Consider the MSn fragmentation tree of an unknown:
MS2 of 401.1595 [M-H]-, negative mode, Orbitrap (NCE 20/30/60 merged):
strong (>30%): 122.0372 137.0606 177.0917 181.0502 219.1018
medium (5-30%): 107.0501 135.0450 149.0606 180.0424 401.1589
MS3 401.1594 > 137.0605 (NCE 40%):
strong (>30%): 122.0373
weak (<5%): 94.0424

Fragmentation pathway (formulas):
C22H25O7- -(C14H16O5)-> C8H9O2-
{"formula": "C22H26O7", "class": "Azaphilones", "smiles": "CCCC1=CC2=C(CO1)C(=O)C(C)(O)C(OC(=O)c1c(C)cc(OC)cc1O)C2"}
